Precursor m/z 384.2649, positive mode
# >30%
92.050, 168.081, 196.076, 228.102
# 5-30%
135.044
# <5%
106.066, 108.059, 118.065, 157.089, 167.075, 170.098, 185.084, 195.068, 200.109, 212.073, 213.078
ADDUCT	[M+H]+
FORMULA	C23H33N3O2
SMILES	COc1cc(CNC2CC(C)(C)NC(C)(C)C2)ccc1OCc1ccncc1
INSTRUMENT	Bruker timsTOF Pro 2
COLLISION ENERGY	40 eV
CCS	185.5
